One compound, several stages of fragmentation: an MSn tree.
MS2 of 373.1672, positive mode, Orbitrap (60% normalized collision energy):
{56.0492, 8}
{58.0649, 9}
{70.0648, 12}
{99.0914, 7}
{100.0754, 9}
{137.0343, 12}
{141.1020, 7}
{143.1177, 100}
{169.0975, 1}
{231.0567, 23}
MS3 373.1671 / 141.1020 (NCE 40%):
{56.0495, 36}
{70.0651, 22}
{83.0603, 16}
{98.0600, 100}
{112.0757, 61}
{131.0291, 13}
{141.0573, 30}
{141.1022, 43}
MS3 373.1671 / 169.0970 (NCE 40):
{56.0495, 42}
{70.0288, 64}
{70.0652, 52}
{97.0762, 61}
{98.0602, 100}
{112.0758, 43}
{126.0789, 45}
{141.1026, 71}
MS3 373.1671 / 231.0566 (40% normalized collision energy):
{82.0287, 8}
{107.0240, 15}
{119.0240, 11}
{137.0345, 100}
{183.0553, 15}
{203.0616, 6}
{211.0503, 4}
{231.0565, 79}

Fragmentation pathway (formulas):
C19H22FN4O3+, minus C12H9FN2O2 gives C7H13N2O+
C19H22FN4O3+, minus C11H9FN2O gives C8H13N2O2+
C19H22FN4O3+, minus C7H14N2O gives C12H8FN2O2+
1. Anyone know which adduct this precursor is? [M+H]+
2. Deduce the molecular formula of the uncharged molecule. C19H21FN4O3
3. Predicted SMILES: c1(Oc2ccc(NC(=O)N3CCN4CCOCC4C3)cn2)ccc(F)cc1
